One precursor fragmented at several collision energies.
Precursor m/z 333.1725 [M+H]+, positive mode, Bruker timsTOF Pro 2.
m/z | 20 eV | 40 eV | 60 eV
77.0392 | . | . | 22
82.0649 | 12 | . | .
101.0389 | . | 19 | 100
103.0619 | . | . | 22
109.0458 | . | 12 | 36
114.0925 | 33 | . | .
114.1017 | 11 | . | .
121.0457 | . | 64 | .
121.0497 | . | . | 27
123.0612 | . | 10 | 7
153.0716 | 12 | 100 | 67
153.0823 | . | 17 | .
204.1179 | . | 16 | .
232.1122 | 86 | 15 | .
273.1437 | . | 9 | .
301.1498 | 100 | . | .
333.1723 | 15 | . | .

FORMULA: C17H21FN4O2
NAME: 2-(2-fluorophenyl)-2-methoxy-1-[4-(1H-1,2,4-triazol-1-yl)piperidin-1-yl]propan-1-one
SMILES: COC(C)(C(=O)N1CCC(n2cncn2)CC1)c1ccccc1F
